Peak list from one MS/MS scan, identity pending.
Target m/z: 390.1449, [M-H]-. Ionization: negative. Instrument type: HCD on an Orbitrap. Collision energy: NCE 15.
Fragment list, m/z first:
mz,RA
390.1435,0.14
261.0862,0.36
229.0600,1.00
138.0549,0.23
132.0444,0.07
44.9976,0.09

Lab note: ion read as [M-H]-, so M = 390.1449 + 1.0073 = 391.1522 Da.
Accurate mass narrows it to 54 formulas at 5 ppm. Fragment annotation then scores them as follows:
C16H22N7O3P 0.0 ppm, 79%
C17H22ClN7O2 -0.4 ppm, 79%
C15H18FN9O3 +1.3 ppm, 79%
C20H23F2N3OS -2.1 ppm, 81%
C22H21N3O4 -2.6 ppm, 100%
A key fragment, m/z 44.9976, matches CHO2- derived from C22H21N3O4 and has no counterpart in C20H23F2N3OS.
Fragment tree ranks C22H21N3O4 first (-2.6 ppm, RDBE 14).
The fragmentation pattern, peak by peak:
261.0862 C13H13N2O4-, loss of C9H7N
229.0600 C12H9N2O3-, loss of C10H11NO
132.0444 C8H6NO-, loss of C14H14N2O3
44.9976 CHO2-, loss of C21H19N3O2
Conclusion: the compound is COC(=O)C(Cc1c[nH]c2ccccc12)NC(=O)CN1Cc2ccccc2C1=O, formula C22H21N3O4.
